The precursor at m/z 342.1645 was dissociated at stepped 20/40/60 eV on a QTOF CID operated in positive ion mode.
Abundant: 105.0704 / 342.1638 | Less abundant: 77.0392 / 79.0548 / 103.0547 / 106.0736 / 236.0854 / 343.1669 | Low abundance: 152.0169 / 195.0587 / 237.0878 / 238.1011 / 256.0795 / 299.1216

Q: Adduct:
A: [M+H]+
Q: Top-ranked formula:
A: C19H23N3OS
Q: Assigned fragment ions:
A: 236.0854 C11H14N3OS+, 105.0704 C8H9+, 103.0547 C8H7+, 79.0548 C6H7+, 77.0392 C6H5+
Q: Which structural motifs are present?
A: amide; tertiary amine; benzene ring; piperazine; thiazole
Q: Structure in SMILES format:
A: Cc1ccccc1CN1CCN(C(=O)c2csc(C3CC3)n2)CC1
